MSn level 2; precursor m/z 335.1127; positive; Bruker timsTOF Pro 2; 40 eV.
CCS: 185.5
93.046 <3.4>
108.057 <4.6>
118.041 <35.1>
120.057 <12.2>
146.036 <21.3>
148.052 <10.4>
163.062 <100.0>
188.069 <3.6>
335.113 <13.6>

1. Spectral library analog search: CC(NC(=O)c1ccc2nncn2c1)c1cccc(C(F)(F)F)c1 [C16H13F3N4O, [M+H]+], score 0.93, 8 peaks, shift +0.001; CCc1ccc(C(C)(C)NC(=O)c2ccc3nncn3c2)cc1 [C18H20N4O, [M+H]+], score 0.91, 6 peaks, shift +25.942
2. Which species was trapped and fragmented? [M+H]+
3. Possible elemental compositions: C9H20ClFN4O6 (-0.3 ppm), C16H13F3N4O (+3.8 ppm), C13H26Cl2FO2P (+6.8 ppm), C12H22Cl2F2N2O2 (+8.3 ppm); 82 CHNOPSFCl formulas within 10 ppm
4. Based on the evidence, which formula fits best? C16H13F3N4O
5. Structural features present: amide; benzene ring; pyridine; trifluoromethyl
6. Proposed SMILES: CC(NC(=O)c1ccc2nncn2c1)c1ccc(C(F)(F)F)cc1
